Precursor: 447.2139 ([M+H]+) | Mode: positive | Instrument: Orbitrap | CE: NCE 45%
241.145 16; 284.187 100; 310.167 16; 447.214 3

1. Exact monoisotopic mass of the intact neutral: 446.2066
2. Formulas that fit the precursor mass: C24H26N6O3 (0.0 ppm), C17H32F2N2O9 (-2.2 ppm), C21H38ClF3S2 (+2.4 ppm); 85 CHNOPSFCl formulas within 5 ppm
3. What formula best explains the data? C24H26N6O3
4. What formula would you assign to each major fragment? 310.167 C17H20N5O+; 284.187 C16H22N5+; 241.145 C14H17N4+
5. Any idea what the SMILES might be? O1COc2cc(NC(=O)N3CCN(c4cc(C)nc(Nc5ccc(C)cc5)n4)CC3)ccc21
6. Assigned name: N-(2H-1,3-BENZODIOXOL-5-YL)-4-{6-METHYL-2-[(4-METHYLPHENYL)AMINO]PYRIMIDIN-4-YL}PIPERAZINE-1-CARBOXAMIDE
